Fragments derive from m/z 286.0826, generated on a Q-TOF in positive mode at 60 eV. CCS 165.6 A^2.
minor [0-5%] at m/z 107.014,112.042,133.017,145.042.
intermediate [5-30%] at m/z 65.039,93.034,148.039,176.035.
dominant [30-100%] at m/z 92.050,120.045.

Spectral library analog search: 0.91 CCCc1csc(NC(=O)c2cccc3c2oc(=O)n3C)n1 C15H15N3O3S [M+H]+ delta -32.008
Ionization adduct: [M+H]+
How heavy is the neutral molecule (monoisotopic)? 285.0750
Empirical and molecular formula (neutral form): C14H11N3O4
Annotated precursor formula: C14H12N3O4+
Please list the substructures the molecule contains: amide, benzene ring, pyridine
Can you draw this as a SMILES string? Cn1c(=O)oc2c(C(=O)Nc3ccncc3O)cccc21
